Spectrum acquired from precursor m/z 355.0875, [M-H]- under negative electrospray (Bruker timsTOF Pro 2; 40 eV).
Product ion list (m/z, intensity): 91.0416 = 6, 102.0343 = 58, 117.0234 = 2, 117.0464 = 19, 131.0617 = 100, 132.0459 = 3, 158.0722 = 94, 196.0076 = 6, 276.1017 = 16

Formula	C17H16N4O3S
Fragments	276.1017 C16H12N4O-; 196.0076 C8H6NO3S-; 158.0722 C9H8N3-; 102.0343 C7H4N-
Groups	amide, sulfone, benzene ring
Smiles	Cc1nn(-c2ccccc2)nc1C(=O)Nc1cccc(S(C)(=O)=O)c1
